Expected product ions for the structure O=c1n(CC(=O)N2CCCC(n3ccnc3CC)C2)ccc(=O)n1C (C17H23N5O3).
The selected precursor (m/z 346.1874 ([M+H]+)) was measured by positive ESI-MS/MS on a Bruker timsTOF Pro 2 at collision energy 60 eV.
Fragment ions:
strong (>30%): 82.029
medium (5-30%): 84.082 97.076 139.051
Collision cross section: 179.1
